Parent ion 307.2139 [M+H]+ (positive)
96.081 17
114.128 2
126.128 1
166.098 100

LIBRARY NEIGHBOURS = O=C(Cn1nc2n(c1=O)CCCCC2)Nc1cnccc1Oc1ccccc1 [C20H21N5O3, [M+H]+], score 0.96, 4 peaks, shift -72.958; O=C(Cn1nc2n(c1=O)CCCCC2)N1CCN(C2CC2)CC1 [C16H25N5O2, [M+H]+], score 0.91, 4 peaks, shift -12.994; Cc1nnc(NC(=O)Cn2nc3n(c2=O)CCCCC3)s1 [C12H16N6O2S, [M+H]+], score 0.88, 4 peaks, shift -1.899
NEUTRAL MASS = 306.2056
FORMULA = C16H26N4O2
PRECURSOR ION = C16H27N4O2+
SMILES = C1CCCCn2c1nn(CC(=O)N(CC(C)C)C1CC1)c2=O
INSTRUMENT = Bruker timsTOF Pro 2
COLLISION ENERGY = 40 eV
CCS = 174.9
